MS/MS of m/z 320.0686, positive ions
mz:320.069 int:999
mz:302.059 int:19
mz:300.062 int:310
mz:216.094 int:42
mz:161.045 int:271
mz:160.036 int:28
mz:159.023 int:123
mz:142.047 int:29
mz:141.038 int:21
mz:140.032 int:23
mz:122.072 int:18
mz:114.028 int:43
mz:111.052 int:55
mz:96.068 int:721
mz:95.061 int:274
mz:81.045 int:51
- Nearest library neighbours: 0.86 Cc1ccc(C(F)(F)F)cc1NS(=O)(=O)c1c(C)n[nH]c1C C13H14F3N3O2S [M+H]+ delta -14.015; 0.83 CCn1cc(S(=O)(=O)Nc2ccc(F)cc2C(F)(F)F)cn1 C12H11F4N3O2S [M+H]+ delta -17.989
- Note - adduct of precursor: [M+H]+
- Suggest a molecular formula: C12H12F3N3O2S
- Give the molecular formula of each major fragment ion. 300.062 C12H12F2N3O2S+, 159.023 C5H7N2O2S+, 96.068 C5H8N2+, 95.061 C5H7N2+, 81.045 C4H5N2+
- In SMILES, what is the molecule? Cc1n[nH]c(C)c1S(=O)(=O)Nc1cccc(C(F)(F)F)c1
- Instrument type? Bruker timsTOF Pro 2
- Collision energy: 20/40/60 eV combined
- Collision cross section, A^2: 166.2
